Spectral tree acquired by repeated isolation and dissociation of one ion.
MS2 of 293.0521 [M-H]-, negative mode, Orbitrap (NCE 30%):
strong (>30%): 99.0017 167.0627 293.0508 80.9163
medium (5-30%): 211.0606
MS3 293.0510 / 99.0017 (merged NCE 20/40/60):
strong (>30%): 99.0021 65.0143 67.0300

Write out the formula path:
C14H14ClN2OS-, minus C11H11ClO gives C3H3N2S-
1. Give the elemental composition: C14H15ClN2OS
2. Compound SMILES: n1ccsc1NC(=O)C(c1ccc(Cl)cc1)C(C)C
3. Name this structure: 4-CMTB
